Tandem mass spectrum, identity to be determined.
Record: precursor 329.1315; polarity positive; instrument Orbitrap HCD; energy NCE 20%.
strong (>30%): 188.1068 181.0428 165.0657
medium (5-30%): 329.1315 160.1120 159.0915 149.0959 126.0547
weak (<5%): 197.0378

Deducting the [M+H]+ adduct from the precursor gives 329.1315 - 1.0073 = 328.1242 Da.
Got 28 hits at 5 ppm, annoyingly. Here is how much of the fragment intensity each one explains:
C18H20N2O2S -1.0 ppm, 100%
C11H17FN8OS +3.7 ppm, 77%
C15H21FN2O3S -4.5 ppm, 100%
Rather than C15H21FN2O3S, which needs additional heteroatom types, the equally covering C18H20N2O2S is selected (-1.0 ppm, RDBE 10).
Fragments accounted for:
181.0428 C8H9N2OS+, loss of C10H12O
149.0959 C10H13O+, loss of C8H8N2OS
Fragment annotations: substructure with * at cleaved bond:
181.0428 *C(=S)N(C)c1cccc(OC)n1
149.0959 *Oc1ccc2c(c1)CCCC2
Chemotaxonomic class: Tetralins
So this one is Liranaftate, C18H20N2O2S, with SMILES COc1cccc(N(C)C(=S)Oc2ccc3c(c2)CCCC3)n1.
